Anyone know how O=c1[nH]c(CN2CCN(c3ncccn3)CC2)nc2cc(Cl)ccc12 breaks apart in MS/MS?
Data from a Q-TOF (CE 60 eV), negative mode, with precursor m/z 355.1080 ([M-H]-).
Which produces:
94.0412|13; 122.0732|3; 157.0397|2; 191.0004|9; 192.0103|100; 197.0598|4; 218.0144|29
CCS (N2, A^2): 189.7
